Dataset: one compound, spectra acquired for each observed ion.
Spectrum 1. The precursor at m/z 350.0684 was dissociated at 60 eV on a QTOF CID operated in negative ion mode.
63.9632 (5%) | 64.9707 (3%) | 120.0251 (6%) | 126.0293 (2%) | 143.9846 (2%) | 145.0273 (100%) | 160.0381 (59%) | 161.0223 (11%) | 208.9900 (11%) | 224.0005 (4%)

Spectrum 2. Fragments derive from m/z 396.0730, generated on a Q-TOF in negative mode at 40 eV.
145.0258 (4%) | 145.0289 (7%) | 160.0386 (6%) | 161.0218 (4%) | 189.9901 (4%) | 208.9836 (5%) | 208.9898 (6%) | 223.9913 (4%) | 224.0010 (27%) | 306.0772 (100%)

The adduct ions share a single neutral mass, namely 351.0757 from 350.0684 as [M-H]-; 351.0748 from 396.0730 as [M+HCOO]-.
FORMULA: C14H16F3NO4S
FRAGMENTS: from the [M+HCOO]- precursor, 306.0772 C13H15F3NO2S-, 189.9901 C7H4F2O2S-, 145.0258 C7H4F3-
SMILES: O=C(O)CCC1CCCN1S(=O)(=O)c1cccc(C(F)(F)F)c1
